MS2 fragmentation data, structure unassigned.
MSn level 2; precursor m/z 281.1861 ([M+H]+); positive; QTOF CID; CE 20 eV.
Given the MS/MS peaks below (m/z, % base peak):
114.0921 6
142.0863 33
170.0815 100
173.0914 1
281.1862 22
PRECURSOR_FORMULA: C15H25N2O3+
List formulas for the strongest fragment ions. 170.0815 C8H12NO3+, 142.0863 C7H12NO2+, 114.0921 C6H12NO+
Loss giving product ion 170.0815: C7H13N
Formula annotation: C15H24N2O3
Identify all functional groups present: amide, lactam, alcohol
Library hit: N-[(cyclohex-1-en-1-yl)methyl]-2-(3-hydroxy-2-oxoazepan-1-yl)acetamide
What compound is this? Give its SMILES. O=C(CN1CCCCC(O)C1=O)NCC1=CCCCC1
